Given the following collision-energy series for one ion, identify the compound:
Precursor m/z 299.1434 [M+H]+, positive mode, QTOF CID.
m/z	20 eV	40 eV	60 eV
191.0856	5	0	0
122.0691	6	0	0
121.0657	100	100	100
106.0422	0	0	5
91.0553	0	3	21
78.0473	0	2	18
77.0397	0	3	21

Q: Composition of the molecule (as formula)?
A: C14H22N2O3S
Q: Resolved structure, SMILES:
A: COc1ccc(CNS(=O)(=O)N2CCCC(C)C2)cc1
